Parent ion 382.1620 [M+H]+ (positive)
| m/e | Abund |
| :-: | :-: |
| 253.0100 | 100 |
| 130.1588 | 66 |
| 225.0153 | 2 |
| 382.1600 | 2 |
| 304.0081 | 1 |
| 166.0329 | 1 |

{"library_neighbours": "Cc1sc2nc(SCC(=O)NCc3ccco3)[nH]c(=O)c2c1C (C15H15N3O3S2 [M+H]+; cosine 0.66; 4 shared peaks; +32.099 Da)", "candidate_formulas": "C18H19N7O3 (-0.6 ppm), C18H27N3O2S2 (+0.7 ppm), C15H23ClF3N5O (+1.1 ppm), C15H26ClF2N5S (-4.8 ppm); 44 CHNOPSFCl formulas within 5 ppm", "formula": "C18H27N3O2S2", "precursor_ion": "C18H28N3O2S2+", "fragments": "253.0100 C10H9N2O2S2+, 130.1588 C8H20N+", "smiles": "C(C)CCN(CCCC)C(=O)CSc1nc2sc(C)c(C)c2c(=O)[nH]1", "instrument": "Orbitrap ID-X", "collision_energy": "20% (normalized)"}
